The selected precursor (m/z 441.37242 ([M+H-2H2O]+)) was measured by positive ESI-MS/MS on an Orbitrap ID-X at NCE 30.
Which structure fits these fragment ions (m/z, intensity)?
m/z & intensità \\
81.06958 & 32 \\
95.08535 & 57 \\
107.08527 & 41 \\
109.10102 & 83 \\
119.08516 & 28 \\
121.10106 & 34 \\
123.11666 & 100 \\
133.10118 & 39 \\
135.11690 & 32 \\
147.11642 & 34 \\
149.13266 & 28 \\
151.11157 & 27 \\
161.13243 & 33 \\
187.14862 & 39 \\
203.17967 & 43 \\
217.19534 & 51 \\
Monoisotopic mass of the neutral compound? 476.3866. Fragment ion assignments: 123.11666 C9H15+, 109.10102 C8H13+, 95.08535 C7H11+. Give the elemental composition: C30H52O4. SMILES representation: CC(C)=CCCC(C)(O)C1CCC2(C)C1C(O)CC1C3(C)CCC(O)C(C)(C)C3C(O)CC12C. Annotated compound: Protopanaxatriol.
